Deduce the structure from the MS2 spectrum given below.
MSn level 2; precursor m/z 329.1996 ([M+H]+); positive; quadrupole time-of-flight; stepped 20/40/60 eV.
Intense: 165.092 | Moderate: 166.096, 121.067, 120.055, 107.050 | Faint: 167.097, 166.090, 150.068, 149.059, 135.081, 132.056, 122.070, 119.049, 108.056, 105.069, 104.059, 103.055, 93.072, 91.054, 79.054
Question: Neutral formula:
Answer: C18H24N4O2
Question: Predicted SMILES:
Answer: COc1cc(C)c(CN2CCN(c3cnccn3)CC2)cc1OC
